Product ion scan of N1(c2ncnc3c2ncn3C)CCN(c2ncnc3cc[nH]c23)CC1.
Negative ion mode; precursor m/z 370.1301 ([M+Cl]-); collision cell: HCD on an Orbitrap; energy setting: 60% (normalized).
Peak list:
m/z:185.0832 abundance:12; m/z:159.0677 abundance:24; m/z:148.0630 abundance:100
